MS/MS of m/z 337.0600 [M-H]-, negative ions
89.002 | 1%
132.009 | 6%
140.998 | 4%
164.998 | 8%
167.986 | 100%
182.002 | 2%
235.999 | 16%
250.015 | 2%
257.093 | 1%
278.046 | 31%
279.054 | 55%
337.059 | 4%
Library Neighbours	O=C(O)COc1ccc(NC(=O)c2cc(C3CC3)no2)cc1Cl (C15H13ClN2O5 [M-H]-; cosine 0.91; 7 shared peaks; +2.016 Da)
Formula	C15H15ClN2O5
Precursor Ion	C15H14ClN2O5-
Groups	carboxylic acid; amide; benzene ring; aryl chloride
Smiles	CC(C)c1cc(C(=O)Nc2ccc(OCC(=O)O)c(Cl)c2)on1
Instrument	Bruker timsTOF Pro 2
Collision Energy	20/40/60 eV combined
Ccs	194.7
